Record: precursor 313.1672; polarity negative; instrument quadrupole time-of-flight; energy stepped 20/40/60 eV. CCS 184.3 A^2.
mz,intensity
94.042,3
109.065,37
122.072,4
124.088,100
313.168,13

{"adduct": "[M-H]-", "formula": "C17H22N4O2", "smiles": "CCc1cc(NC(=O)NC2CCOC2c2ccccc2)n(C)n1"}
